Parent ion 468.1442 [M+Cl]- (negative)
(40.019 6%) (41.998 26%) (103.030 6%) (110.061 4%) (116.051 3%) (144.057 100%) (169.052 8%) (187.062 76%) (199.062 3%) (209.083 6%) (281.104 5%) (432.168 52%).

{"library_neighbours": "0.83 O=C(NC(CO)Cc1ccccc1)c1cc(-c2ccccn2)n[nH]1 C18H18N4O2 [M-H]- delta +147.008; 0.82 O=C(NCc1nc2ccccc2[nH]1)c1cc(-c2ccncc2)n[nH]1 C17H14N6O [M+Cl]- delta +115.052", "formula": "C23H23N5O4", "precursor_ion": "C23H23ClN5O4-", "diagnostic_ions": "41.998 = cyanate", "smiles": "O=C(NCc1ccc2c(c1)OCO2)C1CCCN(C(=O)c2cc(-c3ccncc3)n[nH]2)C1", "name": "N-[(2H-1,3-BENZODIOXOL-5-YL)METHYL]-1-[5-(PYRIDIN-4-YL)-1H-PYRAZOLE-3-CARBONYL]PIPERIDINE-3-CARBOXAMIDE", "instrument": "Orbitrap ID-X, MSn scans merged into one pseudo-MS2", "collision_energy": "NCE 15/20/40/60 merged"}
